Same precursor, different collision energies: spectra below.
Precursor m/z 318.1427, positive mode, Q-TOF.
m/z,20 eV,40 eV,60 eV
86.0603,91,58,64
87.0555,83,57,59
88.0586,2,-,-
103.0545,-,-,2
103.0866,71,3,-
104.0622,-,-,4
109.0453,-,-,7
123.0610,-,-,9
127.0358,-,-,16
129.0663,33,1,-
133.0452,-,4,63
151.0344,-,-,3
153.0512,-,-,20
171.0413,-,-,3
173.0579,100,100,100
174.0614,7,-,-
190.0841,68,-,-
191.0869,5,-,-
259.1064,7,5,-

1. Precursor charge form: [M+H]+
2. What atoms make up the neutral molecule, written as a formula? C14H18F3N3O2
3. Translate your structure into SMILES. C(CNC(C)=O)NC(=O)NCc1ccc(C(F)(F)F)cc1C
